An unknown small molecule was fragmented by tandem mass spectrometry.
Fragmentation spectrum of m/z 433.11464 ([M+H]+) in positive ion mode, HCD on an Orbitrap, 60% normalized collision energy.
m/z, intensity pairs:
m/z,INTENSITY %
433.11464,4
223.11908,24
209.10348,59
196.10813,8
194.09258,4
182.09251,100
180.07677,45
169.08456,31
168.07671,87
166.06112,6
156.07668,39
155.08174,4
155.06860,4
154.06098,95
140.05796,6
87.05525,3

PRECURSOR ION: C17H20F3N4O4S+
FORMULA: C17H19F3N4O4S
GROUPS: methoxy; aniline nitrogen; sulfonamide; benzene ring; piperazine; pyrimidine; trifluoromethyl
SMILES: COc1cc(N2CCN(S(=O)(=O)c3ccc(C(F)(F)F)cc3)CC2)nc(OC)n1
